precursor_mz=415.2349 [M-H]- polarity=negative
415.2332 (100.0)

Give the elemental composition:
C22H32N4O4
Formula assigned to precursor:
C22H31N4O4-
MS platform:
Orbitrap ID-X
Which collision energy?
NCE 20%
